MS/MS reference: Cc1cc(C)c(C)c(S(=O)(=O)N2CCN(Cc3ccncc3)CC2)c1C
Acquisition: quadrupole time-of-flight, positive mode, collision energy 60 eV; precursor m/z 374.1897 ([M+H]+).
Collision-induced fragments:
strong (>30%): 80.050 [C5H6N+] 92.050 [C6H6N+] 93.058 [C6H7N+] 107.062 [C6H7N2+] 133.102 [C10H13+] 135.092 [C8H11N2+]
medium (5-30%): 106.066 [C7H8N+] 121.077 [C7H9N2+]
